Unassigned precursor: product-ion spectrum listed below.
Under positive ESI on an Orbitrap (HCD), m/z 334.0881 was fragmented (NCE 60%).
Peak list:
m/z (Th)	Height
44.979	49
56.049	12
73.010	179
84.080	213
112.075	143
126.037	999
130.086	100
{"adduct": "[M+H]+", "neutral_mass": "333.0817", "precursor_ion": "C12H20N3O4S2+", "fragments": "126.037 C6H8NS+; 112.075 C6H10NO+; 84.080 C5H10N+", "diagnostic_ions": "84.080 = tetrahydropyridinium (piperidine type)", "formula": "C12H19N3O4S2", "rdbe": "5", "groups": "carboxylic acid; sulfonamide; piperidine; thiazole", "smiles": "Cc1csc(C(C)NS(=O)(=O)N2CCCC(C(=O)O)C2)n1"}
